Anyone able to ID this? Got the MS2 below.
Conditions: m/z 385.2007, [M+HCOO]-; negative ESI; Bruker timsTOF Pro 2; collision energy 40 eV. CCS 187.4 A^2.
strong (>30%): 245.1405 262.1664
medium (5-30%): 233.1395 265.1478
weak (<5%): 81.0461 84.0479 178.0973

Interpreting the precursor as [M+HCOO]- gives M = 385.2007 - 44.9982, i.e. 340.2025 Da.
Elemental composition C15H25FN6O2 (+0.6 ppm, RDBE 6), picked from 32 formulas within 10 ppm.
Interpretation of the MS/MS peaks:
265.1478 C13H18FN4O-, loss of C3H8N2O3
262.1664 C13H20N5O-, loss of C3H6FNO3
245.1405 C13H17N4O-, loss of C3H9FN2O3
233.1395 C12H17N4O-, loss of C4H9FN2O3
81.0461 C4H5N2-, loss of C12H21FN4O4
Parts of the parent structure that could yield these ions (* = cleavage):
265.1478 *CCC(=O)NCC1CC(F)CN1Cc1ccnn1C
262.1664 *NCCC(=O)NCC1CC(*)CN1Cc1ccnn1C
245.1405 *CCC(=O)NCC1CC(*)CN1Cc1ccnn1C
233.1395 *CC(=O)NCC1CC(*)CN1Cc1ccnn1C
Structure: CNC(=O)NCCC(=O)NCC1CC(F)CN1Cc1ccnn1C (C15H25FN6O2).
